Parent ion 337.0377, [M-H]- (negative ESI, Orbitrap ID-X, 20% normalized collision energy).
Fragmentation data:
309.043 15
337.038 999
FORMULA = C14H9F3N4OS
SMILES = Cc1cccc2sc(NC(=O)c3nccc(C(F)(F)F)n3)nc12
